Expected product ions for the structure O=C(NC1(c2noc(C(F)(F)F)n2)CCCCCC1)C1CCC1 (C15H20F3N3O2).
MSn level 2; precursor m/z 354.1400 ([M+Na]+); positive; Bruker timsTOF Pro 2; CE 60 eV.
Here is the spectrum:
mz,intensity,formula
67.055,12,C5H7+
69.071,4,C5H9+
93.073,5,
95.085,6,C7H11+
112.113,100,C7H14N+
151.018,3,
CCS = 182.2
